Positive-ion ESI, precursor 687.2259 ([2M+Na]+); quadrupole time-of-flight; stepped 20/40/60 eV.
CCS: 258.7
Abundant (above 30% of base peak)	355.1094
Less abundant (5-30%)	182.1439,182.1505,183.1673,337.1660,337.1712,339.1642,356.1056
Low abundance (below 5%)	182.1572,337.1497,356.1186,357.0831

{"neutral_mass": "332.1195", "formula": "C17H20N2O3S", "rdbe": "9", "smiles": "Cc1nc(-c2cccs2)ccc1C(=O)NCC1(O)CCOC1C"}
